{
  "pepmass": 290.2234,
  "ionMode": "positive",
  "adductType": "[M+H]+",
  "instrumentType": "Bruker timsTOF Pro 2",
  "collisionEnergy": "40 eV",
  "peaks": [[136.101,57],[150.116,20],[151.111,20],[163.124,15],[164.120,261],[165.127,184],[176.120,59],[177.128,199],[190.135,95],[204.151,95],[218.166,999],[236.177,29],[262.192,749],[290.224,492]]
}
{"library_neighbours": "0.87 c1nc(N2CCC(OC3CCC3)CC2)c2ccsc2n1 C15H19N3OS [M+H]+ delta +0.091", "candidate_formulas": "C17H27N3O (+2.5 ppm), C16H32ClNO (-3.9 ppm), C10H24FN9 (+7.8 ppm); 6 CHNOPSFCl formulas within 10 ppm", "formula": "C17H27N3O", "smiles": "CCc1cc(N2CCC(OC3CCC3)CC2)nc(CC)n1"}
